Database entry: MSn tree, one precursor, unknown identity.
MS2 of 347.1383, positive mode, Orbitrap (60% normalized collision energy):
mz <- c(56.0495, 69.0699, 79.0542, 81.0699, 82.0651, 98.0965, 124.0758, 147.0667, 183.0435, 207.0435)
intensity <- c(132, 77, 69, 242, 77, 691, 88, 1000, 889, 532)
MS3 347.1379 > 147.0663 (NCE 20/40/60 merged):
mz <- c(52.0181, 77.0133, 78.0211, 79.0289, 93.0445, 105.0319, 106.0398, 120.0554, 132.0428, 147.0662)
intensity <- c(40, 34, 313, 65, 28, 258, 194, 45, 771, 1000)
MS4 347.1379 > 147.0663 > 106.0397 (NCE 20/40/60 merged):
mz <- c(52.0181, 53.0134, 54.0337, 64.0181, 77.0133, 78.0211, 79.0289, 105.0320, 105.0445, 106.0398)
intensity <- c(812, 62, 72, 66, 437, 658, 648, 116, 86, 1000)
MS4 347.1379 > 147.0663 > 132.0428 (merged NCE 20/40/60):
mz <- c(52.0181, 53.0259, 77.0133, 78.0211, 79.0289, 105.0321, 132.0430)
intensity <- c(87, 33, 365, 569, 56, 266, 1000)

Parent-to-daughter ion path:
C16H20ClN6O+ -(C9H13ClN2O)-> C7H7N4+ -(C2H3N)-> C5H4N3+
C16H20ClN6O+ -(C9H13ClN2O)-> C7H7N4+ -(CH3)-> C6H4N4+
ADDUCT: [M+H]+
FORMULA: C16H19ClN6O
SMILES: CC1CCN(C(=O)CC#N)CC1N(C)c1nc(Cl)nc2[nH]ccc12
